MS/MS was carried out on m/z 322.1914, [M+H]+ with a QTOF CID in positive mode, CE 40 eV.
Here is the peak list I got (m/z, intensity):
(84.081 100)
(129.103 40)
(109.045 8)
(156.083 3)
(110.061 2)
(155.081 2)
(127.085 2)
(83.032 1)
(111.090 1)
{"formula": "C17H24FN3O2", "smiles": "CC(C)(CNC(=O)NC1CCCCNC1=O)c1ccc(F)cc1", "name": "3-[2-(4-fluorophenyl)-2-methylpropyl]-1-(2-oxoazepan-3-yl)urea"}
